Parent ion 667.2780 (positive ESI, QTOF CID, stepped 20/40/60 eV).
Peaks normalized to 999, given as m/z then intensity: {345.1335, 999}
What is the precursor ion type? [2M+Na]+
Neutral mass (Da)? 322.1441
Molecular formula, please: C15H19FN4O3
